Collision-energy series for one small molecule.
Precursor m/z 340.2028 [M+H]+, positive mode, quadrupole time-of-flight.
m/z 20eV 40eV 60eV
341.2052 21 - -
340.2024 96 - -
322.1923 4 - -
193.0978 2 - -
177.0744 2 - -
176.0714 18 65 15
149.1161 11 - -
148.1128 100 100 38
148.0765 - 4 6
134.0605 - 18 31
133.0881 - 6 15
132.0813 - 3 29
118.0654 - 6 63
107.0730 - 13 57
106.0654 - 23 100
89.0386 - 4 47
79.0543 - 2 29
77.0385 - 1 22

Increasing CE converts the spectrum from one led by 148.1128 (C10H14N+) to one led by 106.0654 (C7H8N+).
- So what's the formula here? C20H25N3O2
- Propose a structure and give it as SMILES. CC(=O)NCc1ccc(C(=O)NC(c2ncccc2C)C(C)C)cc1
